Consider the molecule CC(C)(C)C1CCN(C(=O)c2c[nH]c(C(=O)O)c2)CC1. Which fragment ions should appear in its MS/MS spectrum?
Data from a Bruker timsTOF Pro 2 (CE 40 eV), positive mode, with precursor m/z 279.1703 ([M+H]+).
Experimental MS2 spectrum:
big peaks [30-100%]: 120.0085 / 261.1600. mid-size peaks [5-30%]: 142.1597. small peaks [0-5%]: 138.0194 / 140.1441.
CCS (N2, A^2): 172.1
